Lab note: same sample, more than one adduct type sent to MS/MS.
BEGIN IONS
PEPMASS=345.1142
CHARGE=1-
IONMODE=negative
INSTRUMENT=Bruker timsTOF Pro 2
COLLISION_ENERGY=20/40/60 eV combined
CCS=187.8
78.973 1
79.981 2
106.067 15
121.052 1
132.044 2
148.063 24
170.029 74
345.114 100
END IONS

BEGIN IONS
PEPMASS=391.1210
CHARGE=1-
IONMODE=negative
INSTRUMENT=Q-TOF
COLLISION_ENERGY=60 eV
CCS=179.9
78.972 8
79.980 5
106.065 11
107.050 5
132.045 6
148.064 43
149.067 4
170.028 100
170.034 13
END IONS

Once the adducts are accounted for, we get 346.1215 from 345.1142 as [M-H]-; 346.1228 from 391.1210 as [M+HCOO]-.
{"formula": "C15H18N6O2S", "fragments": "from the [M+HCOO]- precursor, 170.028 C7H8NO2S-; 148.064 C6H6N5-; 79.980 H2NO2S-; 78.972 HNO2S-", "smiles": "Cc1ccc(S(=O)(=O)NCCNc2ccc3nc(C)nn3n2)cc1"}
